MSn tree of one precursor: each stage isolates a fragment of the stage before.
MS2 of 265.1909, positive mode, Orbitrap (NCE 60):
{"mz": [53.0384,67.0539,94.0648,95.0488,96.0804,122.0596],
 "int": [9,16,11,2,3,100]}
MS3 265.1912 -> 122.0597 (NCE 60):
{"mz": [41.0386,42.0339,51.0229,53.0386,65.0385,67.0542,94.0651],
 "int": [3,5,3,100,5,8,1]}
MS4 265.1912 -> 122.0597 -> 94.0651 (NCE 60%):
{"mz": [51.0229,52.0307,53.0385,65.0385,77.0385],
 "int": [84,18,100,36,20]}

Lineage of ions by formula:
C15H25N2O2+ -(C8H17NO)-> C7H8NO+ -(CO)-> C6H8N+
Adduct	[M+H]+
Formula	C15H24N2O2
Smiles	Cc1ccc(C(=O)NCC2(O)CCCCCC2)n1C
